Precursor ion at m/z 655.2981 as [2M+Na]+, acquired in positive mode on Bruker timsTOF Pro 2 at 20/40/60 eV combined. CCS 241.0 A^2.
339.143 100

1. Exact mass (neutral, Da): 316.1535
2. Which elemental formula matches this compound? C16H20N4O3
